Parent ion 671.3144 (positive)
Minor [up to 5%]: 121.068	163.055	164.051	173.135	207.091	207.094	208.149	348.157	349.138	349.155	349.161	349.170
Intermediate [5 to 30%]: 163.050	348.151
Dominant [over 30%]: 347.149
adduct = [2M+Na]+
formula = C15H24N4O2S
smiles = CC(NC(=O)NCC(=O)NC1CC1)c1nc(C(C)(C)C)cs1
name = 2-({[1-(4-tert-butyl-1,3-thiazol-2-yl)ethyl]carbamoyl}amino)-N-cyclopropylacetamide
instrument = Bruker timsTOF Pro 2
collision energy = 40 eV
ccs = 257.3
